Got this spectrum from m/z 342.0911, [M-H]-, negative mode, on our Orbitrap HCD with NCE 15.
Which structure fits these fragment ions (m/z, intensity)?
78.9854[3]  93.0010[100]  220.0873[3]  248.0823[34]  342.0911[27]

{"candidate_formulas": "C11H20Cl2FN5O2 (+1.7 ppm), C12H17F4N3O2S (+1.8 ppm), C17H17N3O3S (-2.0 ppm), C10H20ClFN5O3P (+2.2 ppm), C17H20ClF2NS (+3.1 ppm); 43 CHNOPSFCl formulas within 5 ppm", "formula": "C17H17N3O3S", "fragments": "248.0823 C15H10N3O-, 93.0010 C2H5O2S-", "smiles": "CS(=O)(=O)CC(=O)NCc1ccc(-n2cnc3ccccc32)cc1"}
